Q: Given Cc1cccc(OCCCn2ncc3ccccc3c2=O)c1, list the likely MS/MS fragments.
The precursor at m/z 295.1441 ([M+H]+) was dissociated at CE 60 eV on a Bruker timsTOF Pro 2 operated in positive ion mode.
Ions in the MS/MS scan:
strong (30-100%)	132.045 159.056 [C9H7N2O+] 104.050 77.039 [C6H5+]
medium (5-30%)	130.031 [C8H4NO+] 102.034 129.045 [C8H5N2+] 104.026 [C7H4O+] 103.043 147.056 [C8H7N2O+]
weak (0-5%)	76.031 [C6H4+] 118.041 [C8H6O+]
Collision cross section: 168.7
